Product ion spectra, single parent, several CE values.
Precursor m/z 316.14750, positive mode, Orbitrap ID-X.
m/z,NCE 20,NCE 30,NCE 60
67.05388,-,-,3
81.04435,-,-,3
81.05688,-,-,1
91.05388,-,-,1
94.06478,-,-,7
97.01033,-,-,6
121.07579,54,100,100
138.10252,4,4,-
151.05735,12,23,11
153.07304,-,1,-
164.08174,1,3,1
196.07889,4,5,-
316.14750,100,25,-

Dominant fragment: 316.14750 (C17H22N3OS+) at low energy, 121.07579 (C7H9N2+) at high energy.
Q: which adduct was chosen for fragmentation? [M+H]+. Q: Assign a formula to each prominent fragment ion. 151.05735 C9H11S+, 121.07579 C7H9N2+. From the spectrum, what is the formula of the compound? C17H21N3OS. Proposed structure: O=C(NC1CCn2nccc2C1)C1(c2cccs2)CCCC1.
